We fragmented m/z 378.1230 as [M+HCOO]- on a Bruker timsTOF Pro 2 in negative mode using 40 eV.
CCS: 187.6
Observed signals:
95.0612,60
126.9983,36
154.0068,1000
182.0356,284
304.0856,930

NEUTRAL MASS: 333.1244
PRECURSOR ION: C18H21ClN3O4-
FRAGMENTS: 304.0856 C15H15ClN3O2-; 154.0068 C7H5ClNO-; 95.0612 C5H7N2-
NEUTRAL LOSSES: C3H6O2 (C3H6O2 (methyl acetate or propionic acid)) to 304.0856
FORMULA: C17H20ClN3O2
RDBE: 9
GROUPS: amide, benzene ring, pyrazole, aryl chloride
SMILES: Cc1c(CCC(=O)NC2CCOc3c(Cl)cccc32)cnn1C
NAME: N-(8-chloro-3,4-dihydro-2H-1-benzopyran-4-yl)-3-(1,5-dimethyl-1H-pyrazol-4-yl)propanamide
